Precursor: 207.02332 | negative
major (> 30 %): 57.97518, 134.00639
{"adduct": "[M-H]-", "formula": "C9H8N2O2S", "fragments": "134.00639 C7H4NS-", "smiles": "O=C(O)CNc1nc2ccccc2s1", "instrument": "Orbitrap ID-X", "collision_energy": "60% (normalized)"}
